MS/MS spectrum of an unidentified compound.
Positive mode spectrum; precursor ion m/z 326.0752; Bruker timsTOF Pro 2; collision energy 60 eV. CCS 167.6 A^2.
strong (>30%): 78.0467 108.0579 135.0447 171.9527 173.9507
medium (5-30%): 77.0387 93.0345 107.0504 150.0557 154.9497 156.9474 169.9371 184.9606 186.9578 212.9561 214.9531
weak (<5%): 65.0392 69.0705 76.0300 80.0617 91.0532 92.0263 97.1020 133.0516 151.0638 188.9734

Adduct [M+H]+ -> M = 326.0752 - 1.0073 = 325.0679 Da
Allowing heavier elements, C15H20BrNO2 fits at +0.6 ppm (RDBE 6).
Working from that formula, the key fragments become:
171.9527 C6H5BrO+, loss of C9H16NO
169.9371 C6H3BrO+, loss of C9H18NO
135.0447 C8H7O2+, loss of C7H14BrN; methylenedioxybenzyl or methoxybenzoyl
108.0579 C7H8O+, loss of C8H13BrNO
78.0467 C6H6+, loss of C9H15BrNO2
Fragment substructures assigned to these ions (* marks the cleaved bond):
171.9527 *Oc1ccc(Br)c(*)c1
169.9371 *Oc1ccc(Br)c(*)c1
135.0447 *C(=O)c1cc(OC)ccc1*
108.0579 *c1ccc(OC)cc1*
Structure: COc1ccc(Br)c(C(=O)NC2CCC(C)CC2)c1 (C15H20BrNO2).
